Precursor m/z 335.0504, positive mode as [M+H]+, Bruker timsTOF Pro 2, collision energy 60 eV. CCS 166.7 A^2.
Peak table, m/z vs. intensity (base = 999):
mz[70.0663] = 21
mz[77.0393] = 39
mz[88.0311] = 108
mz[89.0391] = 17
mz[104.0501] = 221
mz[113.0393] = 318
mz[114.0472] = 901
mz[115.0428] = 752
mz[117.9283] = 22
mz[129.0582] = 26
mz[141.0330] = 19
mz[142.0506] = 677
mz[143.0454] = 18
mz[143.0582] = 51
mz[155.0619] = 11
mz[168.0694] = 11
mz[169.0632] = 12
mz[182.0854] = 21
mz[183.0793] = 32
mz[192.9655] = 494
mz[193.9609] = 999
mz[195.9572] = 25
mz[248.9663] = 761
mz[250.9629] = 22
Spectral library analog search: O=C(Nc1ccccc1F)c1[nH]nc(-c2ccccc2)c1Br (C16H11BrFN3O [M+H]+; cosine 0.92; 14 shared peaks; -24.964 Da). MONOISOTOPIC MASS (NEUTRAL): 334.0429. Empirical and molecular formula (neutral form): C14H15BrN4O. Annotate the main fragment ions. 248.9663 C10H6BrN2O+; 77.0393 C6H5+. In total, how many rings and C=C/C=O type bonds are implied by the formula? 9. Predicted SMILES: NC1CCN(C(=O)c2[nH]nc(-c3ccccc3)c2Br)C1. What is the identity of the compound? 1-(4-bromo-3-phenyl-1H-pyrazole-5-carbonyl)pyrrolidin-3-amine.
